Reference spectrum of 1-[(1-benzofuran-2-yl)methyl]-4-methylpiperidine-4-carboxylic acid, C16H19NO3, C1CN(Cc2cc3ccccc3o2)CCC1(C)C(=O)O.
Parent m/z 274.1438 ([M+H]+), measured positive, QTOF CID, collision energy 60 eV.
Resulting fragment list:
M/Z	int
77.039	60
102.046	5
103.055	31
105.033	6
131.050	100
Ion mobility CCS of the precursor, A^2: 166.4
